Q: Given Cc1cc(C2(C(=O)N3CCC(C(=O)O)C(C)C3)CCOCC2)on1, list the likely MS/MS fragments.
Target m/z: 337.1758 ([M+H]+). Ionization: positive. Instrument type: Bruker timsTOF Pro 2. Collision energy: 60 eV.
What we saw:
- Strong: 136.0765 82.0292
- Medium: 108.0814 98.0963 95.0496 94.0650 93.0580 83.0491 81.0700 80.0495 79.0549
- Weak: 108.0572
CCS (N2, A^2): 173.7
